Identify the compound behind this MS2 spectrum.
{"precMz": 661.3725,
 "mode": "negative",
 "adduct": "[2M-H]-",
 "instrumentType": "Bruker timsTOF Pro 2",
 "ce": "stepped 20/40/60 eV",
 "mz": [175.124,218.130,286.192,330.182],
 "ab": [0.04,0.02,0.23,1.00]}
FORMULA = C18H25N3O3
SMILES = n1ccc(C(=O)N2CCC(C)(C(=O)O)C2)cc1N1CCCCC1C
